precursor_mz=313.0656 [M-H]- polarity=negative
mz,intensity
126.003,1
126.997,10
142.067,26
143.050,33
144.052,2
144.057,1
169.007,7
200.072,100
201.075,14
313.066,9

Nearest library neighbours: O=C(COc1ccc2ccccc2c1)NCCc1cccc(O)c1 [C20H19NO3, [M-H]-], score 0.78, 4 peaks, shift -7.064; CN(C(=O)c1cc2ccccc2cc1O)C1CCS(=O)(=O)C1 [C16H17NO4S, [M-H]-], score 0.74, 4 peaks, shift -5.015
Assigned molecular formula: C16H14N2O3S
Product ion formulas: 200.072 C12H10NO2-; 169.007 C6H5N2O2S-; 143.050 C10H7O-; 126.997 C4H3N2OS-
Annotated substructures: amide; benzene ring; thiazole
Please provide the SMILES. O=C(COc1ccc2ccccc2c1)NCc1csc(=O)[nH]1
Name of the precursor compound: 2-(naphthalen-2-yloxy)-N-[(2-oxo-2,3-dihydro-1,3-thiazol-4-yl)methyl]acetamide
Instrument: Bruker timsTOF Pro 2
Collision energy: 20 eV
CCS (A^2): 172.7
